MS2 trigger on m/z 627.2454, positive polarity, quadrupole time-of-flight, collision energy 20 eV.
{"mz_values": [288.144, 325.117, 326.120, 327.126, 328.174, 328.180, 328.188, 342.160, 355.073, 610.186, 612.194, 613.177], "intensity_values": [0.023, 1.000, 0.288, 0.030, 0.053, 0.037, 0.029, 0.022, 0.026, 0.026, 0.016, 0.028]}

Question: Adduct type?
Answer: [2M+Na]+
Question: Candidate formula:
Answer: C16H18N2O4
